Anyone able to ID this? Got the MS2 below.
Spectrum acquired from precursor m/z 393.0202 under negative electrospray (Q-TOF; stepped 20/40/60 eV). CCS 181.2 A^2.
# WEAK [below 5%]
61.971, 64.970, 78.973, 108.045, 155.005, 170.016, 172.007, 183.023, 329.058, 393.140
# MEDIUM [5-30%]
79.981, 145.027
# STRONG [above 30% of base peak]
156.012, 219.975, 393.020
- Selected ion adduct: [M-H]-
- Elemental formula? C14H13F3N2O4S2
- Putative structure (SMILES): NS(=O)(=O)c1cccc(S(=O)(=O)NCc2ccc(C(F)(F)F)cc2)c1
- Assigned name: N1-{[4-(trifluoromethyl)phenyl]methyl}benzene-1,3-disulfonamide
